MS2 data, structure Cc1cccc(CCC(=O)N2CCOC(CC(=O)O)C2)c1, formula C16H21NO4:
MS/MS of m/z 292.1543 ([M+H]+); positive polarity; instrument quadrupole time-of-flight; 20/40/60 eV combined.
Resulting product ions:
# +++ [over 30%]
105.070, 119.086, 128.071, 146.082, 292.155
# ++ [5 to 30%]
77.039, 79.055, 85.029, 86.061, 91.055, 103.055, 117.070
# + [up to 5%]
82.066, 100.076, 104.062, 110.060
